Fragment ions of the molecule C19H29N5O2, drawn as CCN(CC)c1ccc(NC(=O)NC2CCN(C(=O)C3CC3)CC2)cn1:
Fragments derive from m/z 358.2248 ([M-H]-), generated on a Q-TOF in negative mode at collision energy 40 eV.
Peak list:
{m/z:120.0568, i:26; m/z:135.0807, i:100; m/z:164.1198, i:24}
CCS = 206.8
